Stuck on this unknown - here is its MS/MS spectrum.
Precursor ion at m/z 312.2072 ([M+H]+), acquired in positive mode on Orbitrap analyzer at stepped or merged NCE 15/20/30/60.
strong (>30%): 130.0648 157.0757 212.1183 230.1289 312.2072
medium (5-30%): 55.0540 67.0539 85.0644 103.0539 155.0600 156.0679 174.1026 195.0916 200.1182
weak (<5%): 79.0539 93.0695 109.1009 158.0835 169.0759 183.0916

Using [M+H]+, the arithmetic 312.2072 - 1.0073 gives 311.1999 Da for M.
Candidate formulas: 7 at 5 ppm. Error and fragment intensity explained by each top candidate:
C19H25N3O +0.5 ppm, 100%
C9H23F2N9O +1.8 ppm, 76%
C16H26FN3O2 -3.2 ppm, 30%
C17H30NO2P -4.8 ppm, 30%
Fragment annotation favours C19H25N3O, with a +0.5 ppm error and RDBE of 9.
Observed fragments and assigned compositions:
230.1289 C13H16N3O+, loss of C6H10
212.1183 C13H14N3+, loss of C6H12O
200.1182 C12H14N3+, loss of C7H12O
157.0757 C10H9N2+, loss of C9H17NO
156.0679 C10H8N2+, loss of C9H18NO
155.0600 C10H7N2+, loss of C9H19NO
130.0648 C9H8N+, loss of C10H18N2O
67.0539 C5H7+, loss of C14H19N3O
55.0540 C4H7+, loss of C15H19N3O
Substructures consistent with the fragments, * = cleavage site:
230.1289 *OCCC(*)NCc1ccccc1-n1ccnc1
157.0757 *Cc1ccccc1-n1ccnc1
156.0679 *Cc1ccccc1-n1ccnc1
155.0600 *Cc1ccccc1-n1ccnc1
It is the C19H25N3O compound drawn as c1ccc(-n2ccnc2)c(CNC2CCOC3(CCCC3)C2)c1.
